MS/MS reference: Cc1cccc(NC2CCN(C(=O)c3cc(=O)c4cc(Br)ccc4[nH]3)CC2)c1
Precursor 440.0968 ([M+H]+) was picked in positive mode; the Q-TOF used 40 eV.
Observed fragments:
221.9561, int 100 [C9H5BrNO+]; 249.9505, int 33 [C10H5BrNO2+]; 278.9783, int 15 [C11H8BrN2O2+]; 333.0243, int 49 [C15H14BrN2O2+]
